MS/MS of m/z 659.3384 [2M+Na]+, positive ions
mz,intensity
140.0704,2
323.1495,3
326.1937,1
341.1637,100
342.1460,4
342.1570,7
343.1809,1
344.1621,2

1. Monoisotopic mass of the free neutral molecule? 318.1744
2. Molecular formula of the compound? C18H23FN2O2
3. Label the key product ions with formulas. 341.1637 C18H23FN2NaO2+
4. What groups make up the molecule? amide, lactam, benzene ring, aryl fluoride
5. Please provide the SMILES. O=C(CN1CCCCCCC1=O)NC1CC1c1ccc(F)cc1
6. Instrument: Bruker timsTOF Pro 2
7. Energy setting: 60 eV
8. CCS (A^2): 249.3
